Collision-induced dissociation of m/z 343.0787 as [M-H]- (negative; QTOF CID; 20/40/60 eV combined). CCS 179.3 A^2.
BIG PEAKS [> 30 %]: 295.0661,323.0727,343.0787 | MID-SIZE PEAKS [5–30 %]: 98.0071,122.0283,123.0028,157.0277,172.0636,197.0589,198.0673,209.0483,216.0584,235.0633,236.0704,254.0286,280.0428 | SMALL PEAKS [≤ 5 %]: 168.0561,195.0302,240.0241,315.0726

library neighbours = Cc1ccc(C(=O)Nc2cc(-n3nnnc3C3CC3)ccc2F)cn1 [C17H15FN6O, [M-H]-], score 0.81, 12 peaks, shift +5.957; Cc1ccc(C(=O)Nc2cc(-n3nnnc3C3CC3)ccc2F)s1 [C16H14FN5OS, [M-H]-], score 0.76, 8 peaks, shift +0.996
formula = C15H13FN6OS
neutral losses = FH (hydrogen fluoride) to 323.0727
smiles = Cc1ncc(C(=O)Nc2cc(-n3nnnc3C3CC3)ccc2F)s1
name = N-[5-(5-cyclopropyl-1H-1,2,3,4-tetrazol-1-yl)-2-fluorophenyl]-2-methyl-1,3-thiazole-5-carboxamide
